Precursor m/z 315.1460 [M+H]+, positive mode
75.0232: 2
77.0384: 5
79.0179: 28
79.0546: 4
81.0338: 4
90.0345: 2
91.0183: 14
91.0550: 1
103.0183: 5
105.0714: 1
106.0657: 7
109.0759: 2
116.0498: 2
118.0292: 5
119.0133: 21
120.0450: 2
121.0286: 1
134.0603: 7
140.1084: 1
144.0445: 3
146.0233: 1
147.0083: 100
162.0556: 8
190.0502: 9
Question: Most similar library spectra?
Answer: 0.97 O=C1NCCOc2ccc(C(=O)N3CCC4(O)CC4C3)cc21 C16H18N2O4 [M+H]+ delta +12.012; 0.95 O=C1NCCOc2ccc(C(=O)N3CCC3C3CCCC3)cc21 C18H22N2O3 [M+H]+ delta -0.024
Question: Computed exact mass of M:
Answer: 314.1379
Question: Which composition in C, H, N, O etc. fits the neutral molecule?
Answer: C16H18N4O3
Question: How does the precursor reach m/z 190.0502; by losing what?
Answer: C6H11N3
Question: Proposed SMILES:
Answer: n1(C)ccc(CCNC(=O)c2ccc3c(c2)C(=O)NCCO3)n1
Question: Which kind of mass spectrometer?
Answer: Bruker timsTOF Pro 2
Question: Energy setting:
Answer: 60 eV
Question: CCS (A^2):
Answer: 177.4
